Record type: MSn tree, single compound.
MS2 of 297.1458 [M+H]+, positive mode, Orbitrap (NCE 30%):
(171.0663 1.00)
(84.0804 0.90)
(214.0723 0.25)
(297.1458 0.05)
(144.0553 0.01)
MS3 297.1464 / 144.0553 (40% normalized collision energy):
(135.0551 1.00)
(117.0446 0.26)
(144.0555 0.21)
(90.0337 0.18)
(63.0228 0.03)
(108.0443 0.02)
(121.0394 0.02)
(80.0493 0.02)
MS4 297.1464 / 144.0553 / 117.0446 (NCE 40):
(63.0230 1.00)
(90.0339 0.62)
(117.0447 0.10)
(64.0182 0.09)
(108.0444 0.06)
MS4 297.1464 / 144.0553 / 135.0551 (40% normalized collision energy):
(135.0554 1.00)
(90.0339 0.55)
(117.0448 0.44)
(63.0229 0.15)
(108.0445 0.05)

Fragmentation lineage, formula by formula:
C15H17N6O+, minus C7H11N3O gives C8H6N3+, minus CHN gives C7H5N2+
Formula:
C15H16N6O
SMILES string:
CN1CCCC1c1nc(-c2ccnc(-n3ccnc3)c2)no1
